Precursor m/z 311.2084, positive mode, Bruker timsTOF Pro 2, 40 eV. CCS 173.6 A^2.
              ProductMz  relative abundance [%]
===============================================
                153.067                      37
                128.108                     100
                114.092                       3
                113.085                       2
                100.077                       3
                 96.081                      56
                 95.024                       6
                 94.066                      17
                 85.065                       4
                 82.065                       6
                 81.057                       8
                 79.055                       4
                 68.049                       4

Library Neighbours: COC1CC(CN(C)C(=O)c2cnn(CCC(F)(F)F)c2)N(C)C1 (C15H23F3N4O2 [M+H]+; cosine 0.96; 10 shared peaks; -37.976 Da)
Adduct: [M+H]+
Formula: C15H26N4O3
Precursor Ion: C15H27N4O3+
Fragments: 153.067 C7H9N2O2+, 128.108 C7H14NO+, 96.081 C6H10N+, 95.024 C4H3N2O+, 94.066 C6H8N+, 85.065 C5H9O+, 82.065 C5H8N+, 81.057 C5H7N+
Smiles: COCCn1ccc(C(=O)N(C)CC2CC(OC)CN2C)n1
